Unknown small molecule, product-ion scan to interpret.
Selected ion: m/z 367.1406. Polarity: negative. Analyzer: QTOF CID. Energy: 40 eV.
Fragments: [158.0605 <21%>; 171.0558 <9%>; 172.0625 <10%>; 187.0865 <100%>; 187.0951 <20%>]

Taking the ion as [M+HCOO]-, the neutral mass is 367.1406 - 44.9982 = 322.1424 Da.
Accurate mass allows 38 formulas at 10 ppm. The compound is C18H18N4O2 (-1.8 ppm, 12 rings plus double bonds).
MS2 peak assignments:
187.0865 C11H11N2O-, loss of C8H8N2O3
171.0558 C10H7N2O-, loss of C9H12N2O3
158.0605 C10H8NO-, loss of C9H11N3O3
Which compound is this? 3-[(2-methoxyquinolin-4-yl)methyl]-1-[(pyridin-3-yl)methyl]urea, C18H18N4O2, SMILES COc1cc(CNC(=O)NCc2cccnc2)c2ccccc2n1.
